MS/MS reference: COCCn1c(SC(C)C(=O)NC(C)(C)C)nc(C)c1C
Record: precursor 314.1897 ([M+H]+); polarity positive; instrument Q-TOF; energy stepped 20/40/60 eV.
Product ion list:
314.1905 = 100
241.1019 = 84
128.0410 = 32
155.0646 = 25
213.1064 = 12
185.0751 = 12
127.0330 = 10
153.0488 = 9
258.1278 = 7
187.0905 = 6
181.0801 = 6
95.0615 = 5
